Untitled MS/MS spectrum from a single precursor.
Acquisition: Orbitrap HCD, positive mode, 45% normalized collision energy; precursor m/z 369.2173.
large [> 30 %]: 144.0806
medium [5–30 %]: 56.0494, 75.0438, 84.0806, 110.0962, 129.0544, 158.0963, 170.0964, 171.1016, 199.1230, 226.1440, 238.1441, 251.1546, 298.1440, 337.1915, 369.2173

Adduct [M+H]+ -> M = 369.2173 - 1.0073 = 368.2100 Da
The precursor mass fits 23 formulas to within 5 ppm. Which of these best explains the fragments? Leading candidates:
C22H28N2O3 +0.1 ppm, 100%
C20H30F2N2S +0.7 ppm, 93%
C15H28N8OS -1.8 ppm, 90%
Evidence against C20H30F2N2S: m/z 337.1915 is matched only by C21H25N2O2+ from C22H28N2O3.
Going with C22H28N2O3 here - most fragments fit it, +0.1 ppm off, RDBE 10.
How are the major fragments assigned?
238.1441 C13H20NO3+, loss of C9H9N
226.1440 C12H20NO3+, loss of C10H9N
170.0964 C12H12N+, loss of C10H17NO3
158.0963 C11H12N+, loss of C11H17NO3
144.0806 C10H10N+, loss of C12H19NO3
110.0962 C7H12N+, loss of C15H17NO3
84.0806 C5H10N+, loss of C17H19NO3; tetrahydropyridinium (piperidine type)
Fragment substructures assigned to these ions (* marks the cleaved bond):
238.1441 *CN1CC(CC)C(C(=COC)C(=O)OC)CC1*
226.1440 *C1CC(C(=COC)C(=O)OC)C(CC)CN1*
144.0806 *CCc1c(*)[nH]c2ccccc12
Assign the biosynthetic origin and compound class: Alkaloids / Tryptophan alkaloids
The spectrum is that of Hirsutine, C22H28N2O3, SMILES CCC1CN2CCc3c([nH]c4ccccc34)C2CC1C(=COC)C(=O)OC.
